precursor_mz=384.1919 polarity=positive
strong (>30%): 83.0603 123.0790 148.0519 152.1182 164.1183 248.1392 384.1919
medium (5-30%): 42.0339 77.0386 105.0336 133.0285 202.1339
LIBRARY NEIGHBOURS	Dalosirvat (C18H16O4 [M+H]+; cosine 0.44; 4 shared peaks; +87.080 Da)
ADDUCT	[M+H]+
FORMULA	C21H25N3O4
FRAGMENTS	248.1392 C13H18N3O2+; 164.1183 C9H14N3+; 152.1182 C8H14N3+; 148.0519 C9H8O2+; 123.0790 C6H9N3+; 105.0336 C7H5O+; 77.0386 C6H5+; 42.0339 C2H4N+
DIAGNOSTIC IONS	77.0386 = phenyl
GROUPS	carboxylic acid; methoxy; benzene ring; pyrrolidine; pyrimidine
SMILES	CCCc1nc(C)cc(N2CC3c4cccc(OC)c4OCC3(C(=O)O)C2)n1
INSTRUMENT	Orbitrap ID-X, MSn scans merged into one pseudo-MS2
COLLISION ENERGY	merged NCE 20/40/60
